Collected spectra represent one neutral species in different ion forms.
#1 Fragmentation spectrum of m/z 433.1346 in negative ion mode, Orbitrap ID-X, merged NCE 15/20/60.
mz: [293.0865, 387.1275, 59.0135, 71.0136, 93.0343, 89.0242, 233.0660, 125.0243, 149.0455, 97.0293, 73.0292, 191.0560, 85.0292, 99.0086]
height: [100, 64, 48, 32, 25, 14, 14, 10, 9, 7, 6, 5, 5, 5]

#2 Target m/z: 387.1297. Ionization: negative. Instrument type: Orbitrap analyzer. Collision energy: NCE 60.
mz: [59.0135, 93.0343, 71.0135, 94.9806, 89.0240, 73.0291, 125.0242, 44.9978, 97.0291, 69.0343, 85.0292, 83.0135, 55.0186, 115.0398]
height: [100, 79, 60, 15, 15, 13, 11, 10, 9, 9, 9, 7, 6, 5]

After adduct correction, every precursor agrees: 388.1364 from 433.1346 as [M+HCOO]-, 388.1370 from 387.1297 as [M-H]-.
Question: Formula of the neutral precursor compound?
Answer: C17H24O10
Question: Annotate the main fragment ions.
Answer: from the [M+HCOO]- precursor, 387.1275 C17H23O10-; 293.0865 C11H17O9-; 93.0343 C6H5O-; 71.0136 C3H3O2-; 59.0135 C2H3O2-
Question: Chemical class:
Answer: Organooxygen compounds / Carbohydrates and carbohydrate conjugates
Question: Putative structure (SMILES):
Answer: O1C(COC2OCC(O)(CO)C2O)C(O)C(O)C(O)C1Oc1ccccc1
